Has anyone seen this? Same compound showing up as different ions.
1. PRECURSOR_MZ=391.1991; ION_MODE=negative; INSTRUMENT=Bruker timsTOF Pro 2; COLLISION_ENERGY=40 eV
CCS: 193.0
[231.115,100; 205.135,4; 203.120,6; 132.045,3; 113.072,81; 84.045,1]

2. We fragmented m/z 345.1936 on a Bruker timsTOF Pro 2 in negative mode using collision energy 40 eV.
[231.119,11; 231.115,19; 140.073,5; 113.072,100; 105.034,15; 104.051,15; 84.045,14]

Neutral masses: 346.2009 from 391.1991 as [M+HCOO]-; 346.2009 from 345.1936 as [M-H]-.
Give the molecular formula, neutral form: C18H26N4O3. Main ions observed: from the [M-H]- precursor, 231.115 C13H15N2O2-, 113.072 C5H9N2O-, 105.034 C7H5O-, 104.051 C7H6N-, 84.045 C4H6NO-. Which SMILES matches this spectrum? c1(CNC(=O)N2CCNC(=O)CC2)cccc(C(=O)NC(C)CC)c1.
